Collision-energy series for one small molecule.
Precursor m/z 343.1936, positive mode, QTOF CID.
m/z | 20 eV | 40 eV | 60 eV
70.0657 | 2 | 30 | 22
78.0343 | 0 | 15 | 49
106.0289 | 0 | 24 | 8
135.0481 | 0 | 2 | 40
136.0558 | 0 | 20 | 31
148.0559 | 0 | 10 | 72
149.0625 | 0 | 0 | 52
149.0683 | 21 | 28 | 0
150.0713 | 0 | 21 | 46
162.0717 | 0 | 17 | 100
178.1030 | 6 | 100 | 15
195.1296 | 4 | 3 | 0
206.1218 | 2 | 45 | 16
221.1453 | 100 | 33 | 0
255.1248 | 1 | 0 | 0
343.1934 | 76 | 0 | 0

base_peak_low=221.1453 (C13H18FN2+); base_peak_high=162.0717 (C10H9FN+)
{"adduct": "[M+H]+", "fragments": "221.1453 C13H18FN2+, 206.1218 C12H15FN2+, 178.1030 C11H13FN+, 162.0717 C10H9FN+, 150.0713 C9H9FN+, 149.0625 C9H8FN+, 148.0559 C9H7FN+, 136.0558 C8H7FN+", "formula": "C19H23FN4O", "smiles": "CC(NC(=O)c1ccccn1)c1cc(F)ccc1N1CCN(C)CC1"}
